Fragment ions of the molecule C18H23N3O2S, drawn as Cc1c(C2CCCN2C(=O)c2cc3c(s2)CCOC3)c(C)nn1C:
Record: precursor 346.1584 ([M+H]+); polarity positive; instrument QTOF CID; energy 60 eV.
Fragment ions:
219.0955 22
167.0166 313
163.1235 27
147.0924 41
137.0061 999
135.0918 23
109.0112 330
CCS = 188.2
